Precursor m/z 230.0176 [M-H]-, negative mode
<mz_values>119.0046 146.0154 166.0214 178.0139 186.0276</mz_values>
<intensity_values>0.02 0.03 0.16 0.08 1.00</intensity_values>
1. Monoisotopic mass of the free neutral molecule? 231.0256
2. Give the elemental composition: C8H4F3N3O2
3. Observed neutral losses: CO2 (carbon dioxide) to 186.0276
4. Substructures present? carboxylic acid; pyridine; trifluoromethyl
5. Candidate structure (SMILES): O=C(O)c1nnc2c(C(F)(F)F)cccn12
6. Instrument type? Orbitrap ID-X
7. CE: NCE 15%
